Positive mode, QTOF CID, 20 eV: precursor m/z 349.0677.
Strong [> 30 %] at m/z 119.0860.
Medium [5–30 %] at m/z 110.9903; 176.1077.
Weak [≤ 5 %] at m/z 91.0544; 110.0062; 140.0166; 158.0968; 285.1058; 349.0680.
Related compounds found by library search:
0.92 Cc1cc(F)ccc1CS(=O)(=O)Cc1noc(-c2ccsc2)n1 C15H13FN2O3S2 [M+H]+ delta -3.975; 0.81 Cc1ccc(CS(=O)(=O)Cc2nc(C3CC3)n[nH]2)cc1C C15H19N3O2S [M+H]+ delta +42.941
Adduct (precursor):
[M+H]+
Formula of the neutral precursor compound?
C16H16N2O3S2
Can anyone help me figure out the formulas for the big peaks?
119.0860 C9H11+
Sum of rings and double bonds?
10
What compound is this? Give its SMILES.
C(c1noc(-c2ccsc2)n1)S(=O)(=O)Cc1cc(C)cc(C)c1
